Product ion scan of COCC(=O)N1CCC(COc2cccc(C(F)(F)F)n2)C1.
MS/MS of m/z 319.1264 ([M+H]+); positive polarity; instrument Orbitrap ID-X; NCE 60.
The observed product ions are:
216.0632;0.05 = C10H9F3NO+, 164.0317;0.14 = C6H5F3NO+, 98.0960;0.46 = C6H12N+, 96.0804;0.66 = C6H10N+, 84.0804;0.28 = C5H10N+, 83.0726;0.04 = C5H9N+, 82.0648;0.14 = C5H8N+, 70.0648;0.26 = C4H8N+, 69.0696;0.06 = C5H9+, 67.0539;0.06 = C5H7+, 56.0492;0.06 = C3H6N+, 55.0540;0.12 = C4H7+, 45.0333;1.00 = C2H5O+, 44.0493;0.18 = C2H6N+, 42.0336;0.12 = C2H4N+
